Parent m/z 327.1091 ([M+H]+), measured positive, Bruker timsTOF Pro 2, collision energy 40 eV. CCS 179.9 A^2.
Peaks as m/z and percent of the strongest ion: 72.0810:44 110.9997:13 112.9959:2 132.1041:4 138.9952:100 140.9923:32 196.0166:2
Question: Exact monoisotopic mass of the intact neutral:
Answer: 326.1033
Question: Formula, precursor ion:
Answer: C15H20ClN2O4+
Question: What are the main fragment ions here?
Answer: 138.9952 C7H4ClO+, 132.1041 C6H14NO2+, 110.9997 C6H4Cl+, 72.0810 C4H10N+
Question: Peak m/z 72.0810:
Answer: C4H10N+
Question: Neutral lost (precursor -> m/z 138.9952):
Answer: C8H16N2O3
Question: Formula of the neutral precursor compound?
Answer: C15H19ClN2O4
Question: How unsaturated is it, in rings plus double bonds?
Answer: 7
Question: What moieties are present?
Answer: ester; amide; methoxy; benzene ring; aryl chloride
Question: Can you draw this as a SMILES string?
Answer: C(C)C(C)(NC(=O)CNC(=O)c1cccc(Cl)c1)C(=O)OC
